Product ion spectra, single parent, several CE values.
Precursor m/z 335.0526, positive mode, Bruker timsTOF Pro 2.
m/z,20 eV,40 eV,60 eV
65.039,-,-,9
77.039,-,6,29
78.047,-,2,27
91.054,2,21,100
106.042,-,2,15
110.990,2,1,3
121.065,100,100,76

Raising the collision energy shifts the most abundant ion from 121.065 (C8H9O+) to 91.054 (C7H7+).
adduct	[M+H]+
fragments	121.065 C8H9O+, 106.042 C7H6O+, 91.054 C7H7+, 78.047 C6H6+, 77.039 C6H5+
formula	C15H14N2O3S2
smiles	COc1cccc(CS(=O)Cc2noc(-c3ccsc3)n2)c1
